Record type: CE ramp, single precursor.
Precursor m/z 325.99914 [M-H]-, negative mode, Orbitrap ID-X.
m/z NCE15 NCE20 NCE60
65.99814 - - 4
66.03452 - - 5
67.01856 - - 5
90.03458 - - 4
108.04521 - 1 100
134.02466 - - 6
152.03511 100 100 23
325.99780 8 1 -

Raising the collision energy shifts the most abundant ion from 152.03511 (C7H6NO3-) to 108.04521 (C6H6NO-).
Formula: C14H11Cl2NO4
Smiles: O=C(O)c1ccc(NCc2cc(Cl)cc(Cl)c2O)cc1O
